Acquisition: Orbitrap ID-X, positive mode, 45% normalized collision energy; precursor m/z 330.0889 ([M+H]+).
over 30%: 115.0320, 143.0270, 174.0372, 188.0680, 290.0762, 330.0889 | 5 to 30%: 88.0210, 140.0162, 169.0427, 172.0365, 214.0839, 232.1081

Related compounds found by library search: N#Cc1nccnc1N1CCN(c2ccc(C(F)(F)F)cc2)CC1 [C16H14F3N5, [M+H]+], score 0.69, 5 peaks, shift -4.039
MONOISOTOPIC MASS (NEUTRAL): 329.0810
Molecular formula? C14H14F3N3OS
Which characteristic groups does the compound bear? aniline nitrogen; thioether; benzene ring; piperazine; trifluoromethyl
Any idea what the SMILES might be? O=C1CSC(N2CCN(c3cccc(C(F)(F)F)c3)CC2)=N1
What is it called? 2-{4-[3-(trifluoromethyl)phenyl]-1-piperazinyl}-1,3-thiazol-4(5H)-one
